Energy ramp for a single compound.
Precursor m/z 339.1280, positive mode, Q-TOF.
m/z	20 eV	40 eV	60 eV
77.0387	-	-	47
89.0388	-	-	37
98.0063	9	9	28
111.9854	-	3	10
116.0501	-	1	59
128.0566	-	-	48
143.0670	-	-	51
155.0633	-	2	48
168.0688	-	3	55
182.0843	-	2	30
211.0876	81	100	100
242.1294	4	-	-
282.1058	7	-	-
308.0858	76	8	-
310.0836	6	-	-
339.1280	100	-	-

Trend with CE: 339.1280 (C18H19N4OS+) dominant early, 211.0876 (C13H11N2O+) dominant late.
- Identify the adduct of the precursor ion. [M+H]+
- Formula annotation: C18H18N4OS
- Structure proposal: CN(Cc1cscn1)C(=O)c1cc(C2CC2)nn1-c1ccccc1
